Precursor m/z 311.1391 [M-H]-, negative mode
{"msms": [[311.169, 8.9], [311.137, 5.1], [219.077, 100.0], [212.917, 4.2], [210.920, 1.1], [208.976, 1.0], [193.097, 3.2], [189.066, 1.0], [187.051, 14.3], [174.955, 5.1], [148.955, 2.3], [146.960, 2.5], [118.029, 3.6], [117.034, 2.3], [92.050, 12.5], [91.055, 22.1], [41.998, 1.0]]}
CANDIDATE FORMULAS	C15H24ClF3O (-1.3 ppm), C18H20N2O3 (-3.3 ppm), C11H25N2O6P (+4.3 ppm); 18 CHNOPSFCl formulas within 5 ppm
FORMULA	C18H20N2O3
PRECURSOR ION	C18H19N2O3-
FRAGMENTS	219.077 C11H11N2O3-; 187.051 C10H7N2O2-; 91.055 C7H7-
SMILES	COCCNC(=O)c1cccc(NC(=O)Cc2ccccc2)c1
INSTRUMENT	Orbitrap ID-X
COLLISION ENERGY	30% (normalized)
